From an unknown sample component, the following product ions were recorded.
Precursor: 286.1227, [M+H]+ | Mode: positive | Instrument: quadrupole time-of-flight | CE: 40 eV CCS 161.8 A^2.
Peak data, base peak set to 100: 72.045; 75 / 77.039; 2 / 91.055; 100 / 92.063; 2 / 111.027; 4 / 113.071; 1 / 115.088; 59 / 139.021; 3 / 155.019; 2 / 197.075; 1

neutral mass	285.1147
formula	C12H19N3O3S
rdbe	5
smiles	O=S(=O)(NCCNC(=O)N(C)C)c1ccccc1C
name	3,3-dimethyl-1-[2-(2-methylbenzenesulfonamido)ethyl]urea
